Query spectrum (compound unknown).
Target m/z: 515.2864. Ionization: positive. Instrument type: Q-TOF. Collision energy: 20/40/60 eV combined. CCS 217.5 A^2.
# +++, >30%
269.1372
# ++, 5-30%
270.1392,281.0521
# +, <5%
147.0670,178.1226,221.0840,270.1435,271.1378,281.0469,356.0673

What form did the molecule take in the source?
[2M+Na]+
Which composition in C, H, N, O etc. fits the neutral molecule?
C13H18N4O
Ring/double-bond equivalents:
7
Structure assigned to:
1-{[(2S)-1-(cyclopent-3-ene-1-carbonyl)pyrrolidin-2-yl]methyl}-1H-1,2,3-triazole
Structural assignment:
C1CCC(Cn2ccnn2)N1C(=O)C1CC=CC1
